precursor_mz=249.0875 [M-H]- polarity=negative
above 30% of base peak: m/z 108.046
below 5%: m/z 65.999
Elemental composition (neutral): C12H14N2O4
Seeing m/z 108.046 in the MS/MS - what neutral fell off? C6H7NO3
Best-matching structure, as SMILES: O=C(O)CC1(NC(=O)c2cc(C3CC3)on2)CC1
Which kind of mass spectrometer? Bruker timsTOF Pro 2
Energy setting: stepped 20/40/60 eV
Collision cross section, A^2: 218.0
